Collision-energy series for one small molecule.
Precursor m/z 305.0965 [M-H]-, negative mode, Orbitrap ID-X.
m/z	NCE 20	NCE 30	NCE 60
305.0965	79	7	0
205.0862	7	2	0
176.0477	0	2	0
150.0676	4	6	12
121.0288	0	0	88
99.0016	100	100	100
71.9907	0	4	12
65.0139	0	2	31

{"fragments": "99.0016 C3H3N2S-", "formula": "C15H18N2O3S", "smiles": "c1cc(CC(=O)Nc2nccs2)cc(OCC)c1OCC"}
